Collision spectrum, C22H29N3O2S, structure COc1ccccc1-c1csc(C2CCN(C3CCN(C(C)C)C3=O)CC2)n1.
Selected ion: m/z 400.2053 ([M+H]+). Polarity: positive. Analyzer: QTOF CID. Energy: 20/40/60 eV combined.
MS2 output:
Product m/z:
400.207; 301.138; 258.096; 244.080; 110.097; 207.150; 242.064; 228.049; 243.072
Rel. Int.:
1000; 373; 93; 88; 61; 45; 41; 37; 24
ann:
C22H30N3O2S+; C17H21N2OS+; C15H16NOS+; C14H14NOS+; C7H12N+; C12H19N2O+; C14H12NOS+; C13H10NOS+; C14H13NOS+
Ion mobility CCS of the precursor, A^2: 191.9
